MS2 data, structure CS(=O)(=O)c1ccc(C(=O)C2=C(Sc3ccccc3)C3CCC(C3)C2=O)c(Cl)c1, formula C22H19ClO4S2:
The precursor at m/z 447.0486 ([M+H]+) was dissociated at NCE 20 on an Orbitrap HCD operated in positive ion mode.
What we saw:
257.0628=100;447.0481=69;411.0722=19;201.0313=8;378.0905=3
